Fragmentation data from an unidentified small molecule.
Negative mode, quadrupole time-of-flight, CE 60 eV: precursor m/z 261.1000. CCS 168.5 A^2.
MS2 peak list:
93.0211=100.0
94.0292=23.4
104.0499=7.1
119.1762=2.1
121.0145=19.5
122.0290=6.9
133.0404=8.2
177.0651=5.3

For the [M-H]- case the neutral comes to 261.1000 + 1.0073 = 262.1073 Da.
Accurate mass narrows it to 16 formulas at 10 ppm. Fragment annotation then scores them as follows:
C9H15FN4O4 -1.7 ppm, 80%
C12H14N4O3 +2.6 ppm, 95%
C10H16F2N4S +3.4 ppm, 80%
C10H11FN8 -6.8 ppm, 88%
Most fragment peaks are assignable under C12H14N4O3, so it is kept (+2.6 ppm, RDBE 8).
Product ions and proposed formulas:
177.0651 C9H9N2O2-, loss of C3H4N2O
133.0404 C7H5N2O-, loss of C5H8N2O2
94.0292 C5H4NO-, loss of C7H9N3O2
Matched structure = 7-(6-hydroxypyridine-3-carbonyl)-octahydroimidazo[1,5-a]pyrazin-3-one, C12H14N4O3, C1CN(C(=O)c2ccc(=O)[nH]c2)CC2CNC(=O)N12
